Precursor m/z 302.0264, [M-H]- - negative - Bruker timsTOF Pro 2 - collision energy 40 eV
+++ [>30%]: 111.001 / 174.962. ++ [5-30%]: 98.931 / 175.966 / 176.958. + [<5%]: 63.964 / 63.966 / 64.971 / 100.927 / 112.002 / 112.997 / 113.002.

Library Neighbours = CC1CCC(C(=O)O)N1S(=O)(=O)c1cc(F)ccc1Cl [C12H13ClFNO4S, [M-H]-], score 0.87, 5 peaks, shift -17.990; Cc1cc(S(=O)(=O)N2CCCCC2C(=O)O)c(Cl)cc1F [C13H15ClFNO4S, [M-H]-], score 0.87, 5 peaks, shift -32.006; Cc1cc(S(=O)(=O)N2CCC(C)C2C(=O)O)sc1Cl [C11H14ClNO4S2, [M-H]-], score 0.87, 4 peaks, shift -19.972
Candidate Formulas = C12H14ClNO4S (+1.6 ppm), C9H12ClF2NO6 (+5.1 ppm), C11H3F2N7O2 (+6.8 ppm), C10H13ClF3NO2S (+9.6 ppm); 62 CHNOPSFCl formulas within 10 ppm
Formula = C12H14ClNO4S
Fragments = 174.962 C6H4ClO2S-, 111.001 C6H4Cl-, 64.971 HO2S-
Smiles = O=C(O)C1CCCCN1S(=O)(=O)c1ccccc1Cl
